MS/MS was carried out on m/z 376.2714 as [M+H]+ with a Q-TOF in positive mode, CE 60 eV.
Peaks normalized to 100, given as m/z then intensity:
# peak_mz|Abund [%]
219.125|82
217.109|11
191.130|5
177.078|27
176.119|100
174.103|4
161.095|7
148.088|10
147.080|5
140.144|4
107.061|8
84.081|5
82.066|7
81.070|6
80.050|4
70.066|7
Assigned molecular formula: C20H33N5O2. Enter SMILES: Cc1cc(CNC(=O)N2CCCC(CO)(C(C)C)C2)nc(N2CCCC2)n1.
